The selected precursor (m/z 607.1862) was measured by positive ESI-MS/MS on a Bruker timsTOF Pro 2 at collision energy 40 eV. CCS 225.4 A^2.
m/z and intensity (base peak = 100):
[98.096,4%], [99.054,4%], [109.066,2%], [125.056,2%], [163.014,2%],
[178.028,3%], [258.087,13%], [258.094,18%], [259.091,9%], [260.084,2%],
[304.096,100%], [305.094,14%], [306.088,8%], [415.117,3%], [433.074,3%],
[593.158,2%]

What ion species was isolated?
[2M+H]+
Neutral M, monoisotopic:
303.0889
What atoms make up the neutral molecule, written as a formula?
C11H17N3O5S
Fragment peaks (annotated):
304.096 C11H18N3O5S+; 178.028 C4H8N3O3S+; 99.054 C4H7N2O+; 98.096 C6H12N+
Resolved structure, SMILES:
Cc1onc(N)c1S(=O)(=O)N1C(C(=O)O)CCC1(C)C
